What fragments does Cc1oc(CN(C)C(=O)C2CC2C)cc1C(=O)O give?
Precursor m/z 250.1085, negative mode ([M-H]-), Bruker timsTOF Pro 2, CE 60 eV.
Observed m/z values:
| m/z | rel. int. | ion |
|---|---|---|
| 122.060 | 115 | C7H8NO- |
| 122.024 | 133 | C6H4NO2- |
| 112.075 | 999 | C6H10NO- |
| 79.019 | 227 | C5H3O- |
CCS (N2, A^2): 178.8
